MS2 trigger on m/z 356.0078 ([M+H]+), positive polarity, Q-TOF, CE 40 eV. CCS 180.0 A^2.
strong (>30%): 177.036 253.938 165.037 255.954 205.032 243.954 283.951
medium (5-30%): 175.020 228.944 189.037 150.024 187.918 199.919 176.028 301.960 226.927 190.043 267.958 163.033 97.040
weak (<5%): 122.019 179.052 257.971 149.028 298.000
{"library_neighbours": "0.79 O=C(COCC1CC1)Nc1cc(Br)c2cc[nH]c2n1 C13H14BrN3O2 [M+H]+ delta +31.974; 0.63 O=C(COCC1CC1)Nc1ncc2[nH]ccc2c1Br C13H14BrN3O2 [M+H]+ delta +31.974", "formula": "C13H14BrN3O2S", "groups": "amide, thiophene, pyrazole, aryl bromide", "smiles": "O=C(COCC1CC1)Nc1cc(-c2ccc(Br)s2)n[nH]1"}
